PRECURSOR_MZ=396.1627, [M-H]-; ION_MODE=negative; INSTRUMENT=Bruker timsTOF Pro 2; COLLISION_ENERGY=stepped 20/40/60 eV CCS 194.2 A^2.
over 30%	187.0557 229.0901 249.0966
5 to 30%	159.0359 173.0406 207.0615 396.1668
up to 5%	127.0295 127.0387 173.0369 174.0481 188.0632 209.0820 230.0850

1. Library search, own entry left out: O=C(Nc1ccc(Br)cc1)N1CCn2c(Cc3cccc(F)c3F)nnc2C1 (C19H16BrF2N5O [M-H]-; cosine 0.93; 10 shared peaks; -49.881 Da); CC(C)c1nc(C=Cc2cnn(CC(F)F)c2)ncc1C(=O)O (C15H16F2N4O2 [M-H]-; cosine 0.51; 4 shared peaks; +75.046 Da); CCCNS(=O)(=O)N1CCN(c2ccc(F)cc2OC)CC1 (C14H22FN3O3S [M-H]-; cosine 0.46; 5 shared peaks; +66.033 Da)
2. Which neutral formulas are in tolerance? C23H27NO3S (-3.0 ppm), C21H21F2N5O (-3.6 ppm), C18H33ClFNOS2 (+6.0 ppm); 97 CHNOPSFCl formulas within 10 ppm
3. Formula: C21H21F2N5O
4. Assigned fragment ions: 249.0966 C12H11F2N4-, 188.0632 C10H7FN3-, 159.0359 C9H4FN2-
5. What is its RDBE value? 13
6. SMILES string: O=C(NCCc1ccccc1)N1CCn2c(Cc3cccc(F)c3F)nnc2C1
7. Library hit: 3-[(2,3-difluorophenyl)methyl]-N-(2-phenylethyl)-5H,6H,7H,8H-[1,2,4]triazolo[4,3-a]pyrazine-7-carboxamide
